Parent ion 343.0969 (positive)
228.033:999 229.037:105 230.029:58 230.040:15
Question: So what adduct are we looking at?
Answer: [M+H]+
Question: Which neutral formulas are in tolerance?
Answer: C8H17F3N2O9 (+2.9 ppm), C14H18N2O6S (+3.1 ppm), C13H13F3N6S (+6.4 ppm); 99 CHNOPSFCl formulas within 10 ppm
Question: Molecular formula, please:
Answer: C14H18N2O6S
Question: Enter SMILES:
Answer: CNS(=O)(=O)c1cc(C(=O)N(CC(=O)O)C2CC2)ccc1OC
Question: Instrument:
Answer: Bruker timsTOF Pro 2
Question: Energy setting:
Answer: 20 eV
Question: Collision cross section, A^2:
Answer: 178.0
